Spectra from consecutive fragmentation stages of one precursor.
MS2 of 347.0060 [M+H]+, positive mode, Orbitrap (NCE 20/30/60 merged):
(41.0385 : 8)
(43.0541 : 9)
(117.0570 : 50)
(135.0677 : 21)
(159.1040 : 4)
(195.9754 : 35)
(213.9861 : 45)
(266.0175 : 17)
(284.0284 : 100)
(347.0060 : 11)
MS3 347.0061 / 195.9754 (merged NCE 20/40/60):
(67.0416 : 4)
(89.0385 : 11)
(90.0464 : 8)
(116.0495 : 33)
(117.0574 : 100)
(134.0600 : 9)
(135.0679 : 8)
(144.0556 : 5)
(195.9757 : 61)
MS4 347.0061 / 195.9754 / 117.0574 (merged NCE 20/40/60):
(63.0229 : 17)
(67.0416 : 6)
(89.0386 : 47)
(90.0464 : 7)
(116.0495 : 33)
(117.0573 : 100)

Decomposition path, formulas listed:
C12H16BrN2O3S+, minus C4H9NO3S gives C8H7BrN+
{"formula": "C12H15BrN2O3S", "smiles": "c12cc(S(N)(=O)=O)c(Br)cc1CCN2C(=O)C(C)C"}
